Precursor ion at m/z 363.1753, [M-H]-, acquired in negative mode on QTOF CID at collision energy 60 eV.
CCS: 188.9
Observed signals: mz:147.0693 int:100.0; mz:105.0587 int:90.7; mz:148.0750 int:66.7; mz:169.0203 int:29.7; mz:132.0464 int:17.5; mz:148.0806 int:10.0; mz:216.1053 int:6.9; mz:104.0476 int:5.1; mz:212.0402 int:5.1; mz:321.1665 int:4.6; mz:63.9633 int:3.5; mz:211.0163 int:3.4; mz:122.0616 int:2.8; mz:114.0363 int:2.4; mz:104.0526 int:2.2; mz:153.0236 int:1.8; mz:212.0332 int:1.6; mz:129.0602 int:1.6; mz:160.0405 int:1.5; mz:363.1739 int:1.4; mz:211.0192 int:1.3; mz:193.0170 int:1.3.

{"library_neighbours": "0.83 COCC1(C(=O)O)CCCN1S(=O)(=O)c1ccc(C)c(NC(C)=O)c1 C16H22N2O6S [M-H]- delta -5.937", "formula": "C19H28N2O3S", "precursor_ion": "C19H27N2O3S-", "fragments": "321.1665 C17H25N2O2S-; 216.1053 C10H18NO2S-; 212.0402 C9H10NO3S-; 169.0203 C7H7NO2S-; 148.0806 C6H14NOS-; 147.0693 C9H9NO-; 132.0464 C8H6NO-; 105.0587 C7H7N-", "neutral_losses": "C2H2O (ketene) to 321.1665", "smiles": "CC(=O)Nc1cc(S(=O)(=O)NC2C3(C)CCC(C3)C2(C)C)ccc1C"}
